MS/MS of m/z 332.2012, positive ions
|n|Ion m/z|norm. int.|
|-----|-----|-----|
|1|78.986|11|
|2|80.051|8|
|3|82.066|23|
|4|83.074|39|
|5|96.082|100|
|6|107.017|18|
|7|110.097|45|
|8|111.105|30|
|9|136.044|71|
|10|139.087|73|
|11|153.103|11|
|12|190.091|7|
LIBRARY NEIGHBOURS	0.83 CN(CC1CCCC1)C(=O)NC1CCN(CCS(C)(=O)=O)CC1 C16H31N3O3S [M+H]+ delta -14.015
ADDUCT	[M+H]+
CANDIDATE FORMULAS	C20H26FNO2 (-2.5 ppm), C11H28F2N5O2P (-2.9 ppm), C15H29N3O3S (+2.9 ppm), C15H26FN3O4 (+9.6 ppm); 22 CHNOPSFCl formulas within 10 ppm
FORMULA	C15H29N3O3S
FRAGMENTS	139.087 C7H11N2O+; 136.044 C4H10NO2S+; 96.082 C6H10N+
SMILES	CS(=O)(=O)CCN1CCC(NC(=O)NC2CCCCC2)CC1
INSTRUMENT	Bruker timsTOF Pro 2
COLLISION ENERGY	60 eV
CCS	182.1
